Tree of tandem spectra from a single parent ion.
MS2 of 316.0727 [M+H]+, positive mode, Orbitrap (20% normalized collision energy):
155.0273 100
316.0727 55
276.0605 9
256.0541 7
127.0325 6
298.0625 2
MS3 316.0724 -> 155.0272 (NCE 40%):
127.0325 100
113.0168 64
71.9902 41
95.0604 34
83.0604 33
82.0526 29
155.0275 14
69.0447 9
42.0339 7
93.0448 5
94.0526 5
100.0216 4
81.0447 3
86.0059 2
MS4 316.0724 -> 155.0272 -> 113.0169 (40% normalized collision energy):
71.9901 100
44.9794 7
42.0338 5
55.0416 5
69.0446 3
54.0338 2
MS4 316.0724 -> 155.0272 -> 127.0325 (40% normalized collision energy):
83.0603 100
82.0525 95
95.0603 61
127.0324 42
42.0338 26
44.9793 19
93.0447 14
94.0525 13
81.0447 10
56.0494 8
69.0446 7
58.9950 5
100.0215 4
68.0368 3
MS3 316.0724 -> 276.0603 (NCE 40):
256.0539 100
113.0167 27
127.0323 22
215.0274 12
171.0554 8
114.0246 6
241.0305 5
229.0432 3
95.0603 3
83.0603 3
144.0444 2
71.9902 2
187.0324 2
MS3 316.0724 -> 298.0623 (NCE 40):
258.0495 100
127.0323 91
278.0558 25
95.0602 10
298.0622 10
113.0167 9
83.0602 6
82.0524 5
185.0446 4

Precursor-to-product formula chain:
C13H13F3N3OS+ -(C7H6F3N)-> C6H7N2OS+ -(C2H2O)-> C4H5N2S+
C13H13F3N3OS+ -(C7H6F3N)-> C6H7N2OS+ -(CO)-> C5H7N2S+
C13H13F3N3OS+ -(F2H2)-> C13H11FN3OS+
C13H13F3N3OS+ -(H2O)-> C13H11F3N3S+
formula: C13H12F3N3OS
name: 2-[(1-methyl-1H-imidazol-2-yl)sulfanyl]-N-[2-(trifluoromethyl)phenyl]acetamide
smiles: Cn1ccnc1SCC(=O)Nc1ccccc1C(F)(F)F
